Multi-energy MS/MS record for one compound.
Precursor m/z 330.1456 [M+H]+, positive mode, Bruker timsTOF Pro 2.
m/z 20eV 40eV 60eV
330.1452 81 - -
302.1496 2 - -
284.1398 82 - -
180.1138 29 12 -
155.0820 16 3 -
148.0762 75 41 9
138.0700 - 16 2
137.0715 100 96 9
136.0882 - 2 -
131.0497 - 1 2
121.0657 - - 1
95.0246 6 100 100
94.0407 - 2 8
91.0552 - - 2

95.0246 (C4H3N2O+) becomes the base peak at high energy, while 137.0715 (C7H9N2O+) holds that role at low energy.
FRAGMENTS: 284.1398 C16H18N3O2+, 180.1138 C9H14N3O+, 148.0762 C9H10NO+, 138.0700 C8H10O2+, 137.0715 C7H9N2O+, 95.0246 C4H3N2O+
FORMULA: C17H19N3O4
SMILES: CC(C)n1cnc(C(=O)N2CCOc3ccccc3C2C(=O)O)c1
